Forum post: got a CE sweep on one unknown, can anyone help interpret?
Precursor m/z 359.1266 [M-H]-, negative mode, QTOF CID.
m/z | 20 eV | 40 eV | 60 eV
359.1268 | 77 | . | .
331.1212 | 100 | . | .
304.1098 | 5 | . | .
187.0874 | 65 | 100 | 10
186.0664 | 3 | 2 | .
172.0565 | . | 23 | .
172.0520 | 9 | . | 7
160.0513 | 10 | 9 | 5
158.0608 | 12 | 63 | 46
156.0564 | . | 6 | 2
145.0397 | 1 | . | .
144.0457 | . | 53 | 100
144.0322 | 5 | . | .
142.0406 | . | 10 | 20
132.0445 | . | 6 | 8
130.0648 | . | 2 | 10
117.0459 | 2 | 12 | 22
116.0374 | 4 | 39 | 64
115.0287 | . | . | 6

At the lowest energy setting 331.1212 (C19H15N4O2-) is the base peak; at the highest, 144.0457 (C9H6NO-) is.
Peak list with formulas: 331.1212 C19H15N4O2-, 187.0874 C11H11N2O-, 158.0608 C10H8NO-, 144.0457 C9H6NO-. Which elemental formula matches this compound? C19H16N6O2. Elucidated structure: O=C(c1ccc(-n2cnnn2)cc1)N1CCC2(C1)C(=O)Nc1ccccc12.
